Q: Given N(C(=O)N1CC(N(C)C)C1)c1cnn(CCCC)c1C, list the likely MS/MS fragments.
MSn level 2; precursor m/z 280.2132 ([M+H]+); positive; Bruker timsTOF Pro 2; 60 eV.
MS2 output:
- major (30-100%): 124.0510 81.0453
- moderate (5-30%): 107.0243 97.0400 96.0559 84.0814 82.0531
- minor (0-5%): 180.1130 152.1185 112.0634 83.0609 79.0295 72.0813 69.0449
CCS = 177.4
